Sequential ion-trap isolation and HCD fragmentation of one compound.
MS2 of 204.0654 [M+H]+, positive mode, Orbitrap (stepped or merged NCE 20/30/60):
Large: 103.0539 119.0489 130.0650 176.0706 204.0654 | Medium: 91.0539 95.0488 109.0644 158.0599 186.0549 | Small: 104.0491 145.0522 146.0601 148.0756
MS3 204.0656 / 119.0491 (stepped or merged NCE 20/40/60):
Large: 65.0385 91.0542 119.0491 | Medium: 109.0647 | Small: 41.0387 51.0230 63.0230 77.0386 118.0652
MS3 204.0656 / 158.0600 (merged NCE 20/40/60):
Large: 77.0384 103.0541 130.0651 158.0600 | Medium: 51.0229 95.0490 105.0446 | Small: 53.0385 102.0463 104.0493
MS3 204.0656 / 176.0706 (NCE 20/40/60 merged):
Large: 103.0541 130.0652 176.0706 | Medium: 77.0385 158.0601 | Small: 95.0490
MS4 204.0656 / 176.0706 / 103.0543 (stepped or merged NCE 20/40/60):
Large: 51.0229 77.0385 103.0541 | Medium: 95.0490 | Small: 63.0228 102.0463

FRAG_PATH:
C11H10NO3+, minus CH2O2 gives C10H8NO+
C11H10NO3+, minus CO gives C10H10NO2+
Formula	C11H9NO3
Smiles	Cc1ccc(-c2ocnc2C(=O)O)cc1
